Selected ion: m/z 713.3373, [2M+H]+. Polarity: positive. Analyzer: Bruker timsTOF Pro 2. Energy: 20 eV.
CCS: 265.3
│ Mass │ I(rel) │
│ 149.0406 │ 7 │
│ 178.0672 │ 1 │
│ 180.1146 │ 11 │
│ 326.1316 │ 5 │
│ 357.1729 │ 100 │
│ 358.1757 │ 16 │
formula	C19H21FN4O2
smiles	CN1C(=O)CC(CNCc2cc3cc(F)ccc3o2)C1c1cnn(C)c1
